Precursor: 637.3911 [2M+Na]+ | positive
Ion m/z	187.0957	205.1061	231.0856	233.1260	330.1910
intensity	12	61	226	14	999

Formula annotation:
C15H25N5O2
Identify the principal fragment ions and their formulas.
330.1910 C15H25N5NaO2+; 231.0856 C9H12N4NaO2+; 205.1061 C8H14N4NaO+
Key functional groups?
amide, urea, pyrazole
2D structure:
Cn1ccc(NC(=O)CCCNC(=O)NC2CCCCC2)n1
Best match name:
4-[(cyclohexylcarbamoyl)amino]-N-(1-methyl-1H-pyrazol-3-yl)butanamide
Instrument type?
Bruker timsTOF Pro 2
Energy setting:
60 eV
Collision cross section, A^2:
257.1
